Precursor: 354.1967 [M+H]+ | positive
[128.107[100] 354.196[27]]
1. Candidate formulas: C11H22F3N9O (-1.5 ppm), C14H32N3O3PS (-2.2 ppm), C16H27N5O2S (+2.5 ppm), C12H27N5O7 (-4.6 ppm); 34 CHNOPSFCl formulas within 10 ppm
2. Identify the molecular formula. C16H27N5O2S
3. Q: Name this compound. 1-[4-(3-ethyl-1,2,4-thiadiazol-5-yl)piperazin-1-yl]-2-methyl-2-(morpholin-4-yl)propan-1-one
4. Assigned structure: CCc1nsc(N2CCN(C(=O)C(C)(C)N3CCOCC3)CC2)n1
5. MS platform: Bruker timsTOF Pro 2
6. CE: 20 eV
7. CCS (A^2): 182.5
